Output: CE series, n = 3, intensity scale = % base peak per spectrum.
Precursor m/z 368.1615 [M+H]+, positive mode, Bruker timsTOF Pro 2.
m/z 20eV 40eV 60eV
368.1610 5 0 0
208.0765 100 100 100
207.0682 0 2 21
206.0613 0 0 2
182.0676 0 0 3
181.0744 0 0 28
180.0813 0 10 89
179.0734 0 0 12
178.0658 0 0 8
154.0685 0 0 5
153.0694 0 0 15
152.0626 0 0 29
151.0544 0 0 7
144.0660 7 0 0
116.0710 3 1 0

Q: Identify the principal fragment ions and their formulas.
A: 208.0765 C14H10NO+, 207.0682 C14H9NO+, 180.0813 C13H10N+, 179.0734 C13H9N+
Q: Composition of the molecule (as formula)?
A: C20H21N3O4
Q: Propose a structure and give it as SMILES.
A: C(=O)(COC)N(C)CC(=O)NC(c1cccnc1)c1cc2ccccc2o1
